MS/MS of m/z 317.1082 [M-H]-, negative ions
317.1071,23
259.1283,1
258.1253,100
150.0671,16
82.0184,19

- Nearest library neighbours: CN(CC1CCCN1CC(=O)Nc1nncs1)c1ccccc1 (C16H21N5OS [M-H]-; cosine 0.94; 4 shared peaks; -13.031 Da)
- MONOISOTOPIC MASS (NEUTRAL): 318.1150
- Anyone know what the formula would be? C15H18N4O2S
- What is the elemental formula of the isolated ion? C15H17N4O2S-
- functional_groups: amide, methoxy, tertiary amine, benzene ring, pyrrolidine
- Give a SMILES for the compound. COc1ccccc1C1CCCN1CC(=O)Nc1nncs1
- Instrument: Bruker timsTOF Pro 2
- Collision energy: stepped 20/40/60 eV
- Collision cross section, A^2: 174.5
